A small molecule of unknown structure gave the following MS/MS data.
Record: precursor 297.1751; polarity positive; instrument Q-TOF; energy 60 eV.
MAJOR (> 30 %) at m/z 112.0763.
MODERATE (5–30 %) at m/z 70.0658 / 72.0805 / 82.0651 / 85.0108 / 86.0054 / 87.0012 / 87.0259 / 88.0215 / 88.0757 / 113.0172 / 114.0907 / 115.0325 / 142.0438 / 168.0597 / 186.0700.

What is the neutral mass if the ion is [M+H]+? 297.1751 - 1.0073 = 296.1678 Da.
10 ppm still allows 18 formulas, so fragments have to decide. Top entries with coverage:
C11H25FN4O2S -1.4 ppm, 85%
C14H24N4OS +2.5 ppm, 100%
C12H29N2O2PS -3.1 ppm, 97%
C12H26FN2O3P +4.4 ppm, 80%
C11H22F2N4O3 +6.2 ppm, 84%
Parsimony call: C14H24N4OS (+2.5 ppm, RDBE 5) beats C12H29N2O2PS, which covers the fragments equally but needs more heteroatom kinds.
What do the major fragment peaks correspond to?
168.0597 C7H10N3S+, loss of C7H15NO
142.0438 C5H8N3S+, loss of C9H17NO
115.0325 C4H7N2S+, loss of C10H18N2O
114.0907 C6H12NO+, loss of C8H13N3S
112.0763 C6H10NO+, loss of C8H15N3S
88.0757 C4H10NO+, loss of C10H15N3S
82.0651 C5H8N+, loss of C9H17N3OS
72.0805 C4H10N+, loss of C10H15N3OS
70.0658 C4H8N+, loss of C10H17N3OS
Structural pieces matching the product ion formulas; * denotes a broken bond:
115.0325 *c1nc(CC)ns1
114.0907 *CC1CN(C)CCO1
112.0763 *CC1CN(C)CCO1
88.0757 *CN(C)CCO*
Formula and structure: C14H24N4OS; CCc1nsc(N(CC2CC2)CC2CN(C)CCO2)n1
